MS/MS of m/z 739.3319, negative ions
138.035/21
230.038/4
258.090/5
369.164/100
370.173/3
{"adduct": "[2M-H]-", "formula": "C21H23FN2O3", "precursor_ion": "C42H45F2N4O6-", "groups": "amide, methoxy, benzene ring, piperidine, aryl fluoride", "name": "1-(4-fluorobenzoyl)-N-[3-(methoxymethyl)phenyl]piperidine-4-carboxamide", "smiles": "COCc1cccc(NC(=O)C2CCN(C(=O)c3ccc(F)cc3)CC2)c1", "instrument": "Bruker timsTOF Pro 2", "collision_energy": "stepped 20/40/60 eV", "ccs": "277.2"}
